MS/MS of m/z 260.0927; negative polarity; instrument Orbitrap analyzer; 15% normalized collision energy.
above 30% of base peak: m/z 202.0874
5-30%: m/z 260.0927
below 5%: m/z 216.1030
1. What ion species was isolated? [M-H]-
2. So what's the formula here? C14H15NO4
3. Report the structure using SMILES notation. O=C(O)COc1ccc(C(=O)N2CC=CCC2)cc1
